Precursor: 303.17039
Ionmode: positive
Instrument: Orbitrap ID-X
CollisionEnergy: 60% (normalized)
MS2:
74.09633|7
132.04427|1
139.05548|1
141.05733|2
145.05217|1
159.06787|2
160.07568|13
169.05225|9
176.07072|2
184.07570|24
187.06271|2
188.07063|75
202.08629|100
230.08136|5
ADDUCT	[M+H]+
FORMULA	C17H22N2O3
SMILES	CN(CCC)C(=O)CCc1cc2cc(OC)ccc2[nH]c1=O
